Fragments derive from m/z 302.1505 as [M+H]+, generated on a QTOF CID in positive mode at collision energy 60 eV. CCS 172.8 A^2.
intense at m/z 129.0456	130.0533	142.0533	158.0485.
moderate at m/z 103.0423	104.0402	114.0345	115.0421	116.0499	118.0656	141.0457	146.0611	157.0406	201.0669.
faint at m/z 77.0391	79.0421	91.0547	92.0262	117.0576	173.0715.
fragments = 158.0485 C9H6N2O+, 142.0533 C9H6N2+, 130.0533 C8H6N2+
formula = C16H19N3O3
smiles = COc1ccc(-n2ccc(C(=O)N3CCOCC3C)n2)cc1
